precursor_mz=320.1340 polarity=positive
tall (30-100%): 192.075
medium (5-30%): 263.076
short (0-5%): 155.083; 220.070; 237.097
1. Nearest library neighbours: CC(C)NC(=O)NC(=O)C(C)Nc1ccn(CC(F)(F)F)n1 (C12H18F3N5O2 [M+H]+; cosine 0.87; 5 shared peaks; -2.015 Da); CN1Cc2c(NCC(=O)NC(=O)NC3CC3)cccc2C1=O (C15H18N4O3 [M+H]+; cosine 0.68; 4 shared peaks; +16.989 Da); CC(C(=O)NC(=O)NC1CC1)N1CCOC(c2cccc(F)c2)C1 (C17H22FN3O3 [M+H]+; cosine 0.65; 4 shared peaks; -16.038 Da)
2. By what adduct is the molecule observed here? [M+H]+
3. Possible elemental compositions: C11H23F2NO5S (+0.7 ppm), C12H16F3N5O2 (+3.5 ppm), C10H22FNO9 (-3.6 ppm), C14H17N5O4 (-4.2 ppm); 40 CHNOPSFCl formulas within 10 ppm
4. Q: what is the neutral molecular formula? C12H16F3N5O2
5. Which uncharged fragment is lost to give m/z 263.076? C3H7N
6. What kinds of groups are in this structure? amide, imide, urea, pyrazole, trifluoromethyl
7. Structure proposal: CC(Nc1ccn(CC(F)(F)F)n1)C(=O)NC(=O)NC1CC1
8. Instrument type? Bruker timsTOF Pro 2
9. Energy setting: 20 eV
10. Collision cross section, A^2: 166.3
